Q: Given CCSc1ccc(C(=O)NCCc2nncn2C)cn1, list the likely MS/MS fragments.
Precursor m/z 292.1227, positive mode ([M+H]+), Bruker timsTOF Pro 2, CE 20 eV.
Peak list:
| m/z | rel. int. | ion |
|---|---|---|
| 292.1231 | 81 | C13H18N5OS+ |
| 274.1125 | 18 | C13H16N5S+ |
| 183.0590 | 2 | C8H11N2OS+ |
| 168.0286 | 5 |  |
| 166.0329 | 77 | C8H8NOS+ |
| 110.0717 | 100 | C5H8N3+ |
